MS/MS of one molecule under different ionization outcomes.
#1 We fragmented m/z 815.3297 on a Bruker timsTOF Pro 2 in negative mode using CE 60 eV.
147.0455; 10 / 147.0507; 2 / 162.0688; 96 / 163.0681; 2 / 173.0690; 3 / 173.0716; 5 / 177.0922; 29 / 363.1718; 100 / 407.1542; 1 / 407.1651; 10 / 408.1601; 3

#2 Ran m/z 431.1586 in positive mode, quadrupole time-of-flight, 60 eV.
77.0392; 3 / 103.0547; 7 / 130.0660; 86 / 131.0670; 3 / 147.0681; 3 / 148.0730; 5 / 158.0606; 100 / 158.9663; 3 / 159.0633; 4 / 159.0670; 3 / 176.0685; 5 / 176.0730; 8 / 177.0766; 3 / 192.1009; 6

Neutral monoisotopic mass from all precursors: 408.1685 from 815.3297 as [2M-H]-; 408.1694 from 431.1586 as [M+Na]+.
Formula: C23H24N2O5
Fragments: from the [2M-H]- precursor, 363.1718 C22H23N2O3-; 177.0922 C11H13O2-; 173.0716 C10H9N2O-; 147.0455 C9H7O2-
Smiles: COc1cc2c(cc1OC)C(CC(=O)O)N(C(=O)c1cccc3c1ccn3C)CC2
